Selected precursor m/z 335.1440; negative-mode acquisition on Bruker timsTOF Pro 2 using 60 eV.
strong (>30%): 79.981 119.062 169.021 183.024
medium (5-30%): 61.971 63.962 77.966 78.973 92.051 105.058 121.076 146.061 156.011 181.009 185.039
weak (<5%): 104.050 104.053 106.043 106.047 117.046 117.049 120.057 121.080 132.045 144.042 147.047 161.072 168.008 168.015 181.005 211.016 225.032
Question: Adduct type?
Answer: [M-H]-
Question: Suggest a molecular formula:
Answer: C17H24N2O3S
Question: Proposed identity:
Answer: 2,2-dimethyl-3-(2-methylprop-1-en-1-yl)-N-[(3-sulfamoylphenyl)methyl]cyclopropane-1-carboxamide
Question: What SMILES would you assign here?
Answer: CC(C)=CC1C(C(=O)NCc2cccc(S(N)(=O)=O)c2)C1(C)C
